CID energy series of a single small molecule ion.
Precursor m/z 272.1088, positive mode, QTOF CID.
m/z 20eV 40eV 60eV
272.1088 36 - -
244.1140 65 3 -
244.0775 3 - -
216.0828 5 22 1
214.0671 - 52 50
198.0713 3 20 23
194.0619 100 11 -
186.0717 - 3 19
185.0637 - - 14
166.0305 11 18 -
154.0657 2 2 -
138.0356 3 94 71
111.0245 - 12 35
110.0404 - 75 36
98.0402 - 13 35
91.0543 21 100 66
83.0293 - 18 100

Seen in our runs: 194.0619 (C10H9FNO2+) tops the low-energy scan, 83.0293 (C5H4F+) tops the high-energy scan.
adduct	[M+H-CH3OH]+
fragments	244.1140 C15H15FNO+, 216.0828 C13H11FNO+, 214.0671 C13H9FNO+, 198.0713 C13H9FN+, 194.0619 C10H9FNO2+, 166.0305 C8H5FNO2+, 138.0356 C7H5FNO+, 111.0245 C6H4FO+
formula	C17H18FNO3
smiles	CCOc1ccc(F)cc1NC(=O)C(OC)c1ccccc1
name	N-(2-ethoxy-5-fluorophenyl)-2-methoxy-2-phenylacetamide
